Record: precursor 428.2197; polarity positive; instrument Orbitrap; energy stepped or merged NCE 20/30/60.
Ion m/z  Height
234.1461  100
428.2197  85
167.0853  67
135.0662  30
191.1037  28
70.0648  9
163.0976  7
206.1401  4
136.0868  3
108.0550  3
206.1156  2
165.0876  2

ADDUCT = [M+H]+
FORMULA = C24H25N7O
GROUPS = amide, benzene ring, piperazine, pyrimidine
SMILES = CCn1nnc2c(N3CCN(C(=O)Cc4ccc(-c5ccccc5)cc4)CC3)ncnc21
